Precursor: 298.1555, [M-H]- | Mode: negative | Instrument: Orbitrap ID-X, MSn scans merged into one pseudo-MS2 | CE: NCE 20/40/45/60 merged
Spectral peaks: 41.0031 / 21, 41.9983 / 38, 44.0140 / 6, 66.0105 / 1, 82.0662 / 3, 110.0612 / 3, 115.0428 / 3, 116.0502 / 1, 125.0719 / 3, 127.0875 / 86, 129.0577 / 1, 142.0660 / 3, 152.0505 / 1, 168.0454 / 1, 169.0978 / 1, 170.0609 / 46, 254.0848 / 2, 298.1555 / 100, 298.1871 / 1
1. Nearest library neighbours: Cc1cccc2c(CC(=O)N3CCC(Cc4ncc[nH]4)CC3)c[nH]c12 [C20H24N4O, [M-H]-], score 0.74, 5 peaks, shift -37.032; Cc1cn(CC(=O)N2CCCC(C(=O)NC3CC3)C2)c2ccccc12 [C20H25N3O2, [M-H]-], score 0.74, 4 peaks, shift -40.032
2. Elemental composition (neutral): C17H21N3O2
3. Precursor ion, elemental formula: C17H20N3O2-
4. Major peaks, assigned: 170.0609 C11H8NO-; 127.0875 C6H11N2O-; 44.0140 CH2NO-; 41.9983 CNO-; 41.0031 C2HO-
5. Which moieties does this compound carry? amide; benzene ring; indole; piperidine
6. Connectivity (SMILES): NC(=O)C1CCCCN1C(=O)CCc1ccc2[nH]ccc2c1
